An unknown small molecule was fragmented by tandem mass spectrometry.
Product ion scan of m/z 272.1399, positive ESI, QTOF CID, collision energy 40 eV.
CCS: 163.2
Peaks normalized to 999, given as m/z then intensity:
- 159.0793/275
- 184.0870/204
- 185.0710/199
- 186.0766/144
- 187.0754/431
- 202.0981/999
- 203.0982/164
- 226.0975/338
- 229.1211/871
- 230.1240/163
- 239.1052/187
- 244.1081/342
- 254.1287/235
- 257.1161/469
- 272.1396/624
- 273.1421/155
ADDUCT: [M+H]+
FORMULA: C15H17N3O2
SMILES: COc1ccc(-c2ccnc(NC3CCOC3)n2)cc1
NAME: 4-(4-methoxyphenyl)-N-[(3R)-oxolan-3-yl]pyrimidin-2-amine
